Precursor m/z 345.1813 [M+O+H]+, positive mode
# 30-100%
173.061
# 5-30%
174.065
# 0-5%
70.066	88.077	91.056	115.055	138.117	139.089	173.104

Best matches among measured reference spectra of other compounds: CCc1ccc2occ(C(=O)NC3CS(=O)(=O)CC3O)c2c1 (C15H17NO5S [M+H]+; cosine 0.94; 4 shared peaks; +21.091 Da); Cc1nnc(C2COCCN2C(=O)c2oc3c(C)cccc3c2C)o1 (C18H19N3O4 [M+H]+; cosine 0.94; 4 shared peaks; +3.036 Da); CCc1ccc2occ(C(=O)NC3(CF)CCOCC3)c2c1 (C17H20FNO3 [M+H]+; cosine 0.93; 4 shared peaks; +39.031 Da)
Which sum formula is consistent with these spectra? C19H24N2O3
For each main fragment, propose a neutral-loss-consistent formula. 173.061 C11H9O2+
In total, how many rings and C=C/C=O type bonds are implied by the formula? 9
Inferred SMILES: CCc1ccc2occ(C(=O)N3CC(O)C(N4CCCC4)C3)c2c1
Molecule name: (3'R,4'R)-1'-(5-ethyl-1-benzofuran-3-carbonyl)-[1,3'-bipyrrolidin]-4'-ol
Instrument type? Bruker timsTOF Pro 2
CE: 40 eV
CCS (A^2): 184.5
